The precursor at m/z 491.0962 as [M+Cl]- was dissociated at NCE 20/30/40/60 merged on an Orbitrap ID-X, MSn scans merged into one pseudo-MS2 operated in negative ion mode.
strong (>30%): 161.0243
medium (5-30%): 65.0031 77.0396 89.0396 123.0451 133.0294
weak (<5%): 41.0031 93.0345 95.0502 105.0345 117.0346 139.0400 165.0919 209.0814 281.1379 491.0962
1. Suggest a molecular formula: C20H24O12
2. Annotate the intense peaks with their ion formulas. 209.0814 C11H13O4-; 161.0243 C9H5O3-; 133.0294 C8H5O2-; 123.0451 C7H7O2-; 117.0346 C8H5O-; 65.0031 C4HO-
3. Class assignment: Coumarin glycosides
4. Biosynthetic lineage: Shikimates and Phenylpropanoids > Coumarins
5. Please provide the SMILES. O=c1ccc2ccc(OC3OC(COC4OCC(O)C(O)C4O)C(O)C(O)C3O)cc2o1
6. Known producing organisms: Stellera chamaejasme
